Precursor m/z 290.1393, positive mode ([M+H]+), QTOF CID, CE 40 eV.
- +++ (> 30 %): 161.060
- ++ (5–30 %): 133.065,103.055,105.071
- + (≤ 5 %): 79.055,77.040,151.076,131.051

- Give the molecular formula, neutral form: C16H19NO4
- Candidate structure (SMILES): c1cc(C(=O)N2CCCC(C(=O)O)C2)cc2c1COCC2
